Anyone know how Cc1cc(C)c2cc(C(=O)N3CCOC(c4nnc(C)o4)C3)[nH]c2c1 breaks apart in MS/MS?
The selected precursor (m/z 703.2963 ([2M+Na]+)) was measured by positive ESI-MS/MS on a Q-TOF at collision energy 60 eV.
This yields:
Mass       Abundance  assignment
================================
363.1425   999        C18H20N4NaO3+
192.0755   180        C7H11N3NaO2+
194.0600   22         C13H8NO+
168.0787   22         C10H11NNa+
CCS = 264.5
